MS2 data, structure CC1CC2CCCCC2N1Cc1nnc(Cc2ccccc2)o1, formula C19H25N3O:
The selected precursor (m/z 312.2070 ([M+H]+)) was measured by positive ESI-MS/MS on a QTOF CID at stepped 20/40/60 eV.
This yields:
tall, 30-100%: 152.144 [C10H18N+] | medium, 5-30%: 81.070 [C6H9+]	109.102 [C8H13+] | short, 0-5%: 312.207 [C19H26N3O+]	67.054 [C5H7+]
